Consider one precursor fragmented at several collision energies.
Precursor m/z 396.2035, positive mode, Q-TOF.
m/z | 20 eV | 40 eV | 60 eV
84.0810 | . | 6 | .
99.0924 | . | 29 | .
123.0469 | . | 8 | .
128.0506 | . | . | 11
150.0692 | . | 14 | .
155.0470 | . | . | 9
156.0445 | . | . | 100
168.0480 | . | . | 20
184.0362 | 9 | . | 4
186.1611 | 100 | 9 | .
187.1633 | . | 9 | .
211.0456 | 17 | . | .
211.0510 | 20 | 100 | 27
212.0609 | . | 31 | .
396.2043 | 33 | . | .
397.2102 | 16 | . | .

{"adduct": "[M+H]+", "fragments": "211.0510 C12H7N2O2+, 186.1611 C9H20N3O+, 99.0924 C5H11N2+", "formula": "C21H25N5O3", "smiles": "CC(C)NC(=O)CN1CCN(C(=O)c2c[nH]nc2-c2cc3ccccc3o2)CC1", "name": "2-{4-[3-(1-benzofuran-2-yl)-1H-pyrazole-4-carbonyl]piperazin-1-yl}-N-(propan-2-yl)acetamide"}
